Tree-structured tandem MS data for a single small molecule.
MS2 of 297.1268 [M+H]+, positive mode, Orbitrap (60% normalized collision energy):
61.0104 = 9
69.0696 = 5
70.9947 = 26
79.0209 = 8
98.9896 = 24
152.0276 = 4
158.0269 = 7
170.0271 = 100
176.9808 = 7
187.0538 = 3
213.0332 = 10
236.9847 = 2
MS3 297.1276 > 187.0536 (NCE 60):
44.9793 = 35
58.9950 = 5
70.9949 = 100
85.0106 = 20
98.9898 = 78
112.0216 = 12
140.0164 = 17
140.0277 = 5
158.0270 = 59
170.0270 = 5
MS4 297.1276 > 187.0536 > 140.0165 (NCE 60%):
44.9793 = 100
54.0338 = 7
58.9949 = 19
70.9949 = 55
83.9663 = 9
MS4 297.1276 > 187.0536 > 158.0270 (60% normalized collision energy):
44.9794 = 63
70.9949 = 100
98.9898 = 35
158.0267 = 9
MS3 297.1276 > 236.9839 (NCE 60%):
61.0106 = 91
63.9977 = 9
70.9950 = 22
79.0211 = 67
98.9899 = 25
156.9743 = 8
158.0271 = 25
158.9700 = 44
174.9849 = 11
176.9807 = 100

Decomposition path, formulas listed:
C14H21N2O3S+ -(C7H10O)-> C7H11N2O2S+ -(CH5NO)-> C6H6NOS+
C14H21N2O3S+ -(C7H10O)-> C7H11N2O2S+ -(CH3N)-> C6H8NO2S+
{"formula": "C14H20N2O3S", "smiles": "COC(=O)c1nc(CCNC(=O)C(C)C2CC2)sc1C", "name": "methyl 2-[2-(2-cyclopropylpropanamido)ethyl]-5-methyl-1,3-thiazole-4-carboxylate"}
